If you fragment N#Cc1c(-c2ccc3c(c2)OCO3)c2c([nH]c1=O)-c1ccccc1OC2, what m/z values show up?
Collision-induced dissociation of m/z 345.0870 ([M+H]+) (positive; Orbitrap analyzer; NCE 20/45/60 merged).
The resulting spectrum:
STRONG [>30%]: m/z 287.082 [C18H11N2O2+]; 345.087 [C20H13N2O4+]
MEDIUM [5-30%]: m/z 197.995; 259.086 [C17H11N2O+]; 260.070 [C17H10NO2+]; 269.071 [C18H9N2O+]; 315.076 [C19H11N2O3+]; 317.092 [C19H13N2O3+]
